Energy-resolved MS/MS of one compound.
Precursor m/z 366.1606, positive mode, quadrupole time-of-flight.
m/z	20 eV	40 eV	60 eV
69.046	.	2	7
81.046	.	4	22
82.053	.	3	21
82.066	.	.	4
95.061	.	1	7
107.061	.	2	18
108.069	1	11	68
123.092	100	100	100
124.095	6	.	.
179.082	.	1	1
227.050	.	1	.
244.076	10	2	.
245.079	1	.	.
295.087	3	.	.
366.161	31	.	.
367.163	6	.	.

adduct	[M+H]+
fragments	244.076 C9H14N3O3S+; 123.092 C7H11N2+; 108.069 C6H8N2+; 107.061 C6H7N2+; 82.053 C4H6N2+; 81.046 C4H5N2+
formula	C16H23N5O3S
smiles	CC(C)C(NS(=O)(=O)c1c[nH]c(C(=O)N2CCCC2)c1)c1ncc[nH]1
